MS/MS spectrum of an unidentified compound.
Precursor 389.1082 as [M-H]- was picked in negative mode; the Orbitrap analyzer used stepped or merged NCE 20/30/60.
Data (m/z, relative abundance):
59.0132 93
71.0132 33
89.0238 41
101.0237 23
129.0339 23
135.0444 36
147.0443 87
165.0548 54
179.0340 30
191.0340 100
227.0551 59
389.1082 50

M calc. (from [M-H]-): 389.1082 + 1.0073 = 390.1155 Da
Within 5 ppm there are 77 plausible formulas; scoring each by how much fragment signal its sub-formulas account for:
C15H17F3N4O5 +1.0 ppm, 100%
C13H14N10O5 +1.6 ppm, 100%
C17H23FO7S +1.6 ppm, 100%
C16H22O11 -1.9 ppm, 100%
Tied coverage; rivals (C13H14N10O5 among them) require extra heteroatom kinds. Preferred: C16H22O11, -1.9 ppm, RDBE 6.
So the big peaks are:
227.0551 C10H11O6-, loss of an anhydrohexose (C6H10O5)
191.0340 C10H7O4-, loss of C6H14O7
165.0548 C9H9O3-, loss of C7H12O8
147.0443 C9H7O2-, loss of C7H14O9
135.0444 C8H7O2-, loss of C8H14O9
89.0238 C3H5O3-, loss of C13H16O8
59.0132 C2H3O2-, loss of C14H18O9; acetate or sugar cross-ring ion
Putative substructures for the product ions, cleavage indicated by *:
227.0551 *OC1OC=C(C(=O)O)C2C=CC(O)(CO)C12
165.0548 *C1=COC(*)C2C1C=CC2(O)CO
We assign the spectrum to Monotropein, formula C16H22O11, SMILES O=C(O)C1=COC(OC2OC(CO)C(O)C(O)C2O)C2C1C=CC2(O)CO.
What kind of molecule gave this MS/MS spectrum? Lipids and lipid-like molecules > Prenol lipids
